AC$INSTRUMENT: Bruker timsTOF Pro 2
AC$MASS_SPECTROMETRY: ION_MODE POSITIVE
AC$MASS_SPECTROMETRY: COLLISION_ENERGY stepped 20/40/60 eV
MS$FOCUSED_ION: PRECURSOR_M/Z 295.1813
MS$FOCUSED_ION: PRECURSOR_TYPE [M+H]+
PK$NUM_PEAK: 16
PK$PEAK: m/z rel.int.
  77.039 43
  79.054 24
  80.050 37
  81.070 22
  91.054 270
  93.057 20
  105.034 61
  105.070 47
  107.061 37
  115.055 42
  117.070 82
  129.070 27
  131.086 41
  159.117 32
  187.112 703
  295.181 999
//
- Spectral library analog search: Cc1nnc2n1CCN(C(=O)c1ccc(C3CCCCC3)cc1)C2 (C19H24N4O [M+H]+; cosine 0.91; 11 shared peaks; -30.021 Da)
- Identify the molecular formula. C19H22N2O
- Peak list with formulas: 187.112 C13H15O+; 117.070 C9H9+; 91.054 C7H7+
- Any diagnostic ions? 105.034 = benzoyl, 91.054 = benzyl/tropylium, 77.039 = phenyl
- Connectivity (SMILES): O=C(NCc1ccncc1)c1ccc(C2CCCCC2)cc1
- Putative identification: 4-cyclohexyl-N-[(pyridin-4-yl)methyl]benzamide
